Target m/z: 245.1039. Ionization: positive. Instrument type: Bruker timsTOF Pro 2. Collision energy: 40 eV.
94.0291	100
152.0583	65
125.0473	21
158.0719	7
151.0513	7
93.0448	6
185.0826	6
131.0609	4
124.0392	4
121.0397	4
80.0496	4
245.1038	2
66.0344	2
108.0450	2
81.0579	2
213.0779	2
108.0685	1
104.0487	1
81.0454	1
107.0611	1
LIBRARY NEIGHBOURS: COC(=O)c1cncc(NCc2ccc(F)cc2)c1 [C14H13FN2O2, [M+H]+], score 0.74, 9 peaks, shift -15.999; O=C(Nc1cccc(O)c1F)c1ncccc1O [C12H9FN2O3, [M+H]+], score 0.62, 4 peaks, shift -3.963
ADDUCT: [M+H]+
FORMULA: C12H12N4O2
FRAGMENTS: 185.0826 C10H9N4+; 152.0583 C7H8N2O2+; 151.0513 C7H7N2O2+; 94.0291 C5H4NO+; 93.0448 C5H5N2+
SMILES: N(Cc1cncnc1)c1cncc(C(=O)OC)c1
